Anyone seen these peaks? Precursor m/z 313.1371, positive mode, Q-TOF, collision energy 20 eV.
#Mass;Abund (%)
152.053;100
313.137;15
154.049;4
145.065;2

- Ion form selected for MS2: [M+H]+
- State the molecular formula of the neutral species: C18H20N2OS
- Any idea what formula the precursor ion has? C18H21N2OS+
- Sum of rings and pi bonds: 10
- Which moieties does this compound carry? amide, benzene ring, thiazole
- Please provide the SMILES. CC(NC(=O)C1CC1c1ccccc1)c1csc(C2CC2)n1
